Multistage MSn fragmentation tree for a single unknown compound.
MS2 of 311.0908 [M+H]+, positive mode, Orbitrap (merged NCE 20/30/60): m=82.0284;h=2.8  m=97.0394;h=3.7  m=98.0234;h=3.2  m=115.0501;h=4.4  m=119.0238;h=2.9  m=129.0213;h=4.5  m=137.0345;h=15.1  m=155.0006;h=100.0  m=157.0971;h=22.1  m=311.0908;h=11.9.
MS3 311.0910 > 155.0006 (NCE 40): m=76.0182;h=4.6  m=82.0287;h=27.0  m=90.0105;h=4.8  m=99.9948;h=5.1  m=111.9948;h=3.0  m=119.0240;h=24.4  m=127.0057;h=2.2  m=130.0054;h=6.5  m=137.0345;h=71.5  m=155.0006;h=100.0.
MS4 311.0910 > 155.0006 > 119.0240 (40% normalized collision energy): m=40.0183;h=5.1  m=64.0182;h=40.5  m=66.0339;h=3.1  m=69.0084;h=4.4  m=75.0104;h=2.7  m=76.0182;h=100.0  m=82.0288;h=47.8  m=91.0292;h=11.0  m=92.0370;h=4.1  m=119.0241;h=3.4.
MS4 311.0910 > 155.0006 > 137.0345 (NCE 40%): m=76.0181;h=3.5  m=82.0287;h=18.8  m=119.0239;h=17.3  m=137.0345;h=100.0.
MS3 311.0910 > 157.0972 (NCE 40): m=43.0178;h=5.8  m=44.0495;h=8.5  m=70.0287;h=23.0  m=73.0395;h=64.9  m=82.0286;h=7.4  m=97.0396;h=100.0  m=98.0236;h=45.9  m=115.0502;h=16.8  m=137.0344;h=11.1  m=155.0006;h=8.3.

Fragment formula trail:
C13H16ClN4O3+ -(C7H12N2O2)-> C6H4ClN2O+ -(ClH)-> C6H3N2O+
C13H16ClN4O3+ -(C6H3ClN2O)-> C7H13N2O2+
FORMULA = C13H15ClN4O3
SMILES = O=C(Nc1cncc(Cl)c1)NC1CC(=O)N(C(C)C)C1=O
